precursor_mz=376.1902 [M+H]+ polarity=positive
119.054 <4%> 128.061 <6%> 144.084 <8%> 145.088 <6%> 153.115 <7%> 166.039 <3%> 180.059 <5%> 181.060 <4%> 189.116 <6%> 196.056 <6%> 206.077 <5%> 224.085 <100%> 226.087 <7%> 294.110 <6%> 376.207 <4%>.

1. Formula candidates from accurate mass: C19H26ClN5O (+0.9 ppm), C22H22FN5 (-8.0 ppm), C10H27F2N9S2 (+8.1 ppm); 66 CHNOPSFCl formulas within 10 ppm
2. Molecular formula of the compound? C19H26ClN5O
3. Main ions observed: 294.110 C13H17ClN5O+, 224.085 C12H15ClNO+, 153.115 C7H13N4+, 145.088 C10H11N+, 128.061 C10H8+
4. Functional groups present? tertiary amine, benzene ring, morpholine, aryl chloride
5. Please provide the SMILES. C1CCCC(n2nnnc2C(C)N2CCOC(c3cccc(Cl)c3)C2)C1
6. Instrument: Bruker timsTOF Pro 2
7. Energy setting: stepped 20/40/60 eV
8. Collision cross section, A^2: 274.6
